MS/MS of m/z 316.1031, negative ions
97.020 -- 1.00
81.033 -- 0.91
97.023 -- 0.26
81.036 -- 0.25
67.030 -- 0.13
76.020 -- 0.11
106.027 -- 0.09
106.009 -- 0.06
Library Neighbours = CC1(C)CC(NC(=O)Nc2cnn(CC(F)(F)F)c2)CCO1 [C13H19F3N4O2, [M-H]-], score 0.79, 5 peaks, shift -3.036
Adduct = [M-H]-
Formula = C12H14F3N5O2
Smiles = Cc1noc(C)c1CNC(=O)Nc1cnn(CC(F)(F)F)c1
Instrument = Bruker timsTOF Pro 2
Collision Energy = 60 eV
Ccs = 172.9
